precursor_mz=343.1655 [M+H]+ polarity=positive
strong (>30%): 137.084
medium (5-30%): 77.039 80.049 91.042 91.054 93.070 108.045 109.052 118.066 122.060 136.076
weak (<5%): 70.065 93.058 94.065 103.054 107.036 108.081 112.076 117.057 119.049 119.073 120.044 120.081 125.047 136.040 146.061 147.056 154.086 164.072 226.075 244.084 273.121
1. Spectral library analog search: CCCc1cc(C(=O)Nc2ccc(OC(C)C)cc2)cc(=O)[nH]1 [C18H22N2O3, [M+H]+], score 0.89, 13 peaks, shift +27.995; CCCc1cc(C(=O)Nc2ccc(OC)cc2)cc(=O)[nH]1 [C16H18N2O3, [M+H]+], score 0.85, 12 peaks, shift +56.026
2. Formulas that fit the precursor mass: C19H28ClFS (-0.6 ppm), C19H22N2O4 (+0.8 ppm), C15H26F3O3P (+3.1 ppm), C14H20F2N6O2 (-9.8 ppm); 58 CHNOPSFCl formulas within 10 ppm
3. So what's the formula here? C19H22N2O4
4. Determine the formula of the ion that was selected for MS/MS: C19H23N2O4+
5. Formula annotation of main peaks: 137.084 C8H11NO+, 109.052 C6H7NO+, 108.045 C6H6NO+, 91.054 C7H7+, 91.042 C6H5N+
6. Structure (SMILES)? CCCc1cc(C(=O)Nc2ccc(OC3CCOC3)cc2)cc(=O)[nH]1
7. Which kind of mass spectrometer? Bruker timsTOF Pro 2
8. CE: 60 eV
9. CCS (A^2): 179.4
